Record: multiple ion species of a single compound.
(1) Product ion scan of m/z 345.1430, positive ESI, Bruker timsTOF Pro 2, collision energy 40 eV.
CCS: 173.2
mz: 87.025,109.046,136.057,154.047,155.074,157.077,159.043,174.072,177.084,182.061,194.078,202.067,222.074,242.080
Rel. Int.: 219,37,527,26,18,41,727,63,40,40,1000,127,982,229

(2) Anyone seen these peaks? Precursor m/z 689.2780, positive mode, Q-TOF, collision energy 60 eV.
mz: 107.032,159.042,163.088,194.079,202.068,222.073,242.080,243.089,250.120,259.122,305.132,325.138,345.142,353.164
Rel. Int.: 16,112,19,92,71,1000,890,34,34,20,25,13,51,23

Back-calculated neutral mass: 344.1357 from 345.1430 as [M+H]+, 344.1354 from 689.2780 as [2M+H]+.
{"formula": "C16H19F3N2O3", "fragments": "from the [2M+H]+ precursor, 345.142 C16H20F3N2O3+, 159.042 C8H6F3+", "smiles": "CC(C)(O)C(=O)NC1CC(=O)N(Cc2ccccc2C(F)(F)F)C1", "name": "2-hydroxy-2-methyl-N-(5-oxo-1-{[2-(trifluoromethyl)phenyl]methyl}pyrrolidin-3-yl)propanamide"}
